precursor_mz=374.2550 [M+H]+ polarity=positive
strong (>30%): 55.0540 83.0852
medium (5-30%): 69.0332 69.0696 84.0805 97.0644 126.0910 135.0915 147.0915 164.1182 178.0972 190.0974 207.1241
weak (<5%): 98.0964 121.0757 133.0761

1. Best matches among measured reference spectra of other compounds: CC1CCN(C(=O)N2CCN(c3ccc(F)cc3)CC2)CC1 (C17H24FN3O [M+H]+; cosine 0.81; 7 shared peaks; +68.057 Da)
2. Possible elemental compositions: C20H31N5O2 (-0.1 ppm), C17H35ClF3N3 (+1.5 ppm), C15H31F4N5O (+3.3 ppm); 11 CHNOPSFCl formulas within 5 ppm
3. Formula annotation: C20H31N5O2
4. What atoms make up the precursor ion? C20H32N5O2+
5. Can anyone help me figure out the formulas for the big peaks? 207.1241 C10H15N4O+, 190.0974 C10H12N3O+, 147.0915 C9H11N2+, 126.0910 C7H12NO+, 84.0805 C5H10N+, 83.0852 C6H11+, 69.0332 C4H5O+, 55.0540 C4H7+
6. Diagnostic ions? 84.0805 = tetrahydropyridinium (piperidine type)
7. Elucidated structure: CC1CCN(C(=O)N2CC(CNC(=O)C3CC3)C(c3cncn3C)C2)CC1
8. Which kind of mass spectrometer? Orbitrap ID-X
9. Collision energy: NCE 60%
